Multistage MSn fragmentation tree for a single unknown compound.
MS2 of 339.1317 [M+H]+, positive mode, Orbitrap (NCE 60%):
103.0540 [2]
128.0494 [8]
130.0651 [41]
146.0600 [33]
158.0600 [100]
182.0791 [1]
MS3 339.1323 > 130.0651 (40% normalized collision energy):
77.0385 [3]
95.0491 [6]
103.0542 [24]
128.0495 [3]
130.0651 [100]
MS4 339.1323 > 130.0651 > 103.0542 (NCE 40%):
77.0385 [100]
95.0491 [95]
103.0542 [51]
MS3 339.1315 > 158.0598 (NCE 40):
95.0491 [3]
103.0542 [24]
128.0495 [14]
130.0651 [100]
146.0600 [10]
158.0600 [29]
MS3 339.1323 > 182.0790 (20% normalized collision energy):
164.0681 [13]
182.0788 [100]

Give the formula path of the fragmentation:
C17H18F3N2O2+ -(C8H10F3NO2)-> C9H8N+ -(CHN)-> C8H7+
C17H18F3N2O2+ -(C7H10F3NO)-> C10H8NO+
C17H18F3N2O2+ -(C10H7NO)-> C7H11F3NO+
FORMULA	C17H17F3N2O2
SMILES	O=C(c1cnc2ccccc2c1)N1CCCC(O)(C(F)(F)F)CC1
NAME	1-(quinoline-3-carbonyl)-4-(trifluoromethyl)azepan-4-ol
